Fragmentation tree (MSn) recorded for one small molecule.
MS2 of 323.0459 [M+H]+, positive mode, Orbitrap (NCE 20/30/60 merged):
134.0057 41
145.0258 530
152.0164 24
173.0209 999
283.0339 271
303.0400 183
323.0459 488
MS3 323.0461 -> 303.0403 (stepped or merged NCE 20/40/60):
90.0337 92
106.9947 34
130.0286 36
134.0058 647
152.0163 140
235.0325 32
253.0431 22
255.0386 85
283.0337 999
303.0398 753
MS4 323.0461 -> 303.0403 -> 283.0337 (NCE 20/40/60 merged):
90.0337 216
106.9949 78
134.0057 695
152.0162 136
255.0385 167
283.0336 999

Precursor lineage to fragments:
C15H10F3N2OS+ -(FH)-> C15H9F2N2OS+ -(FH)-> C15H8FN2OS+
Anyone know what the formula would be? C15H9F3N2OS. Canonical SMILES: O=C(Nc1nc2ccccc2s1)c1ccccc1C(F)(F)F.
